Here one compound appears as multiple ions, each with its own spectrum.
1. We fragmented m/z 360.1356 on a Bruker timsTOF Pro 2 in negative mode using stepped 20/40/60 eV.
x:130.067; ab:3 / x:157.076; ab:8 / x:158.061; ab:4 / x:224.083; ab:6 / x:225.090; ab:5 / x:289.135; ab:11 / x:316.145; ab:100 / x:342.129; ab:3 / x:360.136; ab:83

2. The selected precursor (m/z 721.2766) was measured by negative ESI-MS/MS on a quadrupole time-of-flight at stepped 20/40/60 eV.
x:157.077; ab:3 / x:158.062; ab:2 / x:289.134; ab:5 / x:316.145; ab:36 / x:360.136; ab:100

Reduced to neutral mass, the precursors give 361.1429 from 360.1356 as [M-H]-, 361.1419 from 721.2766 as [2M-H]-.
formula: C21H19N3O3
fragments: from the [2M-H]- precursor, 360.136 C21H18N3O3-, 316.145 C20H18N3O-, 289.134 C19H17N2O-
smiles: O=C(O)C1Cc2ccccc2CN1C(=O)c1cnn(Cc2ccccc2)c1
